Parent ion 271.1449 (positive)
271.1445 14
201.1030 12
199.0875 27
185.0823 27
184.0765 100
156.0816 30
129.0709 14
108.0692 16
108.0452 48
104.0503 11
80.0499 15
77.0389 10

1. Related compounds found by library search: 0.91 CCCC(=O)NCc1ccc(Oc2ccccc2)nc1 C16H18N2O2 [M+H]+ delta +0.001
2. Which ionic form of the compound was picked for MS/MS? [M+H]+
3. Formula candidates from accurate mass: C16H18N2O2 (+2.9 ppm), C14H23O3P (-3.2 ppm), C8H22N4O4S (+5.4 ppm), C12H24ClFO3 (-8.1 ppm), C13H22N2O2S (-9.5 ppm); 19 CHNOPSFCl formulas within 10 ppm
4. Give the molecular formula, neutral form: C16H18N2O2
5. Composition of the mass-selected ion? C16H19N2O2+
6. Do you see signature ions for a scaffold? 77.0389 = phenyl
7. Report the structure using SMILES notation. CC(C)C(=O)NCc1ccc(Oc2ccccc2)nc1
8. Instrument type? Bruker timsTOF Pro 2
9. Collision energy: 40 eV
10. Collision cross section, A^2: 167.9
